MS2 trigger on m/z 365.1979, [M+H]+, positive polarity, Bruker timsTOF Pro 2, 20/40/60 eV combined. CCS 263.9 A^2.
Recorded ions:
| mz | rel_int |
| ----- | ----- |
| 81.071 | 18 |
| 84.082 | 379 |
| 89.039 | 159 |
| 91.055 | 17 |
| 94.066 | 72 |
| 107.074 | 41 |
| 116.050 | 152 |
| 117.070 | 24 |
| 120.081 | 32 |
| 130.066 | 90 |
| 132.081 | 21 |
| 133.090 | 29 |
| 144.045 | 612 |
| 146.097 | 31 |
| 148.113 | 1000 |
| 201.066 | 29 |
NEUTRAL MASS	364.1899
PRECURSOR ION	C21H25N4O2+
FRAGMENTS	148.113 C10H14N+, 144.045 C9H6NO+, 130.066 C9H8N+, 116.050 C8H6N+, 107.074 C7H9N+, 94.066 C6H8N+, 89.039 C7H5+, 84.082 C5H10N+
DIAGNOSTIC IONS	84.082 = tetrahydropyridinium (piperidine type)
FORMULA	C21H24N4O2
RDBE	12
GROUPS	amide; benzene ring; indole; piperidine
SMILES	Cn1cccc1C1CCCCN1C(=O)CNC(=O)c1cc2ccccc2[nH]1
